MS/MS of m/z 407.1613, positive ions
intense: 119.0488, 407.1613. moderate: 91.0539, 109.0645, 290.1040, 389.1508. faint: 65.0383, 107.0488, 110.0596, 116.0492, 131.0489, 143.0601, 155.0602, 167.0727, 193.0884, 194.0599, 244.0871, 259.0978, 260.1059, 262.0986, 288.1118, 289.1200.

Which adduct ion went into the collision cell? [M+H]+
So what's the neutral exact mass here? 406.1542
Give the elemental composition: C24H18N6O
Formula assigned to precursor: C24H19N6O+
Interpreted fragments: 389.1508 C24H17N6+; 119.0488 C8H7O+; 91.0539 C7H7+
Can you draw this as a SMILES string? Cc1ccccc1C(=O)Nc1ccc(-c2ccc3nnc(-c4ccccn4)n3n2)cc1
Instrument: Orbitrap ID-X
Which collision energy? NCE 20/45/60 merged
